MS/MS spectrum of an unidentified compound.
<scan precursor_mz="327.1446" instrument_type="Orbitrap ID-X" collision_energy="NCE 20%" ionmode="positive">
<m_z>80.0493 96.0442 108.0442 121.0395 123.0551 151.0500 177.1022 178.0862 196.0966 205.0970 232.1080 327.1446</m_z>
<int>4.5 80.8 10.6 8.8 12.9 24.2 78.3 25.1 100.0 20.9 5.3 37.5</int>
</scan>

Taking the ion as [M+H]+, the neutral mass is 327.1446 - 1.0073 = 326.1373 Da.
Only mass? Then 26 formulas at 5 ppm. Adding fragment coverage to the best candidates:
C12H19ClN8O +0.9 ppm, 67%
C11H19N8O2P +1.4 ppm, 73%
C17H18N4O3 -1.7 ppm, 100%
C9H20ClFN8O2 -2.6 ppm, 85%
C10H15FN10O2 +3.0 ppm, 73%
The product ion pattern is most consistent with C17H18N4O3 (mass error -1.7 ppm, RDBE 11).
Fragment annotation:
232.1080 C12H14N3O2+, loss of C5H5NO
108.0442 C6H6NO+, loss of C11H13N3O2
96.0442 C5H6NO+, loss of C12H13N3O2
80.0493 C5H6N+, loss of C12H13N3O3
The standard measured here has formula C17H18N4O3 and structure CC(C)Cn1cccc(-c2nc(Cn3ccccc3=O)no2)c1=O.
